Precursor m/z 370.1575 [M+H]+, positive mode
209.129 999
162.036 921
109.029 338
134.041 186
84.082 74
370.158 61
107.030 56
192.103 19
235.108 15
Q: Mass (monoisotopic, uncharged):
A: 369.1489
Q: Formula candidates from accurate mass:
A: C9H23ClF3N7O3 (-0.2 ppm), C12H22ClF2N7O2 (+2.9 ppm), C20H20FN3O3 (+3.7 ppm), C18H22F3N3S (+4.3 ppm), C16H23N3O7 (-9.1 ppm); 76 CHNOPSFCl formulas within 10 ppm
Q: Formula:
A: C20H20FN3O3
Q: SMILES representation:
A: Cc1occc1C(=O)NC1CCN(C(=O)c2c[nH]c3cc(F)ccc23)CC1
Q: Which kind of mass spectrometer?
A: Bruker timsTOF Pro 2
Q: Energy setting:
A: 20/40/60 eV combined
